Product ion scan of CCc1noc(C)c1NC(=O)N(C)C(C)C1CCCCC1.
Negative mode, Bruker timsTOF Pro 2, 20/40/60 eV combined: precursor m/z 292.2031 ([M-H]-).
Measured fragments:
292.202 100 C16H26N3O2-
109.040 75 C5H5N2O-
136.112 62 C9H14N-
124.061 61
193.133 59
140.147 45
98.023 38
163.126 10
